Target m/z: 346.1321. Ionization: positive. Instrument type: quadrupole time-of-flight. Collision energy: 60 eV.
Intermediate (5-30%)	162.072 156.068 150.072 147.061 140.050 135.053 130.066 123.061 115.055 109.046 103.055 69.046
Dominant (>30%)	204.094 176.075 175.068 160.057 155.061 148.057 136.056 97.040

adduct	[M+H]+
formula	C16H16FN5O3
fragments	204.094 C11H11FN3+; 175.068 C10H8FN2+; 160.057 C10H7FN+; 140.050 C10H6N+; 109.046 C7H6F+; 97.040 C4H5N2O+; 69.046 C3H5N2+
diagnostic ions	109.046 = fluorobenzyl
smiles	Cc1ccc(F)c(-c2cc(NC(=O)COCc3nc(C)no3)[nH]n2)c1
name	N-[3-(2-fluoro-5-methylphenyl)-1H-pyrazol-5-yl]-2-[(3-methyl-1,2,4-oxadiazol-5-yl)methoxy]acetamide
